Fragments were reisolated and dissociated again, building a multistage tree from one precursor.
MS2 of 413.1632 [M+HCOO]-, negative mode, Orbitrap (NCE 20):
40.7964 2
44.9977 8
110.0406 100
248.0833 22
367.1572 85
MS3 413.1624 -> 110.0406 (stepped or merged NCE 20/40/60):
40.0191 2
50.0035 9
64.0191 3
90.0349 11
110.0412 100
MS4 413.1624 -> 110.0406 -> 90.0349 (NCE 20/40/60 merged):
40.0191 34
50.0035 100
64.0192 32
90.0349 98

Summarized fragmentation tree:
C21H22FN4O4- -(C15H17N3O4)-> C6H5FN- -(FH)-> C6H4N-
formula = C20H21FN4O2
smiles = O=C(Nc1ccc(F)cc1)NC1CCN(C(=O)N2CCc3ccccc32)C1
